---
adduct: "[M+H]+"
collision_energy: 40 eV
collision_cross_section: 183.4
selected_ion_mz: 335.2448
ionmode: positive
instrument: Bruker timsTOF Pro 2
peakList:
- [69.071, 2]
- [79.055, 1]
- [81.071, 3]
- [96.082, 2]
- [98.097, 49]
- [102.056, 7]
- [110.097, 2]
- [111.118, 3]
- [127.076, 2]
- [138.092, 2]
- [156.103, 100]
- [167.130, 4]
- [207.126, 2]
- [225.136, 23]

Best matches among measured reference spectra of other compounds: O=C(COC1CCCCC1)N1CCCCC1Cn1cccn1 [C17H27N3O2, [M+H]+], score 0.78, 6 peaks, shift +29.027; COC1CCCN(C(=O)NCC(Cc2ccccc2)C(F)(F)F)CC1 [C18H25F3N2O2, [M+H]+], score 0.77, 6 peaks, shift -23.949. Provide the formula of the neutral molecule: C18H30N4O2. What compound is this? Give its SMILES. CCC1CCCCC1OCC(=O)N1CCCC(Cn2cncn2)C1.
